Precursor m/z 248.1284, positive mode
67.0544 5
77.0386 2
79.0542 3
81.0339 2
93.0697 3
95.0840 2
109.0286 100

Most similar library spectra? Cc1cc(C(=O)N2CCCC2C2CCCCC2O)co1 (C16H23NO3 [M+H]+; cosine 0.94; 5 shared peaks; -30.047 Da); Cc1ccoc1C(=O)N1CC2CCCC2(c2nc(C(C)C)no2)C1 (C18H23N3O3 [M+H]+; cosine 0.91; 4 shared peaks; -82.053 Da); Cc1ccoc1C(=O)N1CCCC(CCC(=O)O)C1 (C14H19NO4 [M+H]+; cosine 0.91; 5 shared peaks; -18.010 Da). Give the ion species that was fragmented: [M+H-H2O]+. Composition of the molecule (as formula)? C14H19NO4. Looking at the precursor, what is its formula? C14H18NO3+. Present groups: carboxylic acid, amide, furan. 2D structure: N(CC1(C(=O)O)CCCCC1)C(=O)c1ccc(C)o1. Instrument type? Bruker timsTOF Pro 2. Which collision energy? 60 eV. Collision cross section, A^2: 155.8.
